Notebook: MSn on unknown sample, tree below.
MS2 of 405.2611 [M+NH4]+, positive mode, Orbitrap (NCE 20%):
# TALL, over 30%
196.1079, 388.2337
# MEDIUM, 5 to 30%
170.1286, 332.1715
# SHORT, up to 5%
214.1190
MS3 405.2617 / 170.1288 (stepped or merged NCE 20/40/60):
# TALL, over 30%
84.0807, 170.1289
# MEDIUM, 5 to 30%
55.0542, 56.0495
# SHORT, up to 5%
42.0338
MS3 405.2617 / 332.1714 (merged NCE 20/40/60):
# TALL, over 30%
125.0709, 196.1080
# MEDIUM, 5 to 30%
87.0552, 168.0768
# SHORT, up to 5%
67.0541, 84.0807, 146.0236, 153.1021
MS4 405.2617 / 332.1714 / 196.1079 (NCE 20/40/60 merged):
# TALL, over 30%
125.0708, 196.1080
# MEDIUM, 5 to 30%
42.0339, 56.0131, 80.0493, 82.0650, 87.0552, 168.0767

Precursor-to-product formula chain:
C20H33N6O3+, minus C12H17N3O2 gives C8H16N3O+
C20H33N6O3+, minus C4H11N gives C16H22N5O3+, minus C7H8N2O gives C9H14N3O2+
1. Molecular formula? C20H29N5O3
2. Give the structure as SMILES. CC(C)(C)NC(=O)c1cccc(NC(=O)N2CCC(N3CCNC3=O)CC2)c1
